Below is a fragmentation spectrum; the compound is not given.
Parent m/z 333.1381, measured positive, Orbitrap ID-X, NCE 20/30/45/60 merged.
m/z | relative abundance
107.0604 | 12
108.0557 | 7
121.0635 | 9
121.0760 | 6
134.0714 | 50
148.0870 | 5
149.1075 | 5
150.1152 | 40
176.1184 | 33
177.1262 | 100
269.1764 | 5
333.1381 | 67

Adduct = [M+H]+
Formula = C16H20N4O2S
Smiles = Cc1ccc(S(=O)(=O)Nc2ccc(N3CCCCC3)nc2)cn1
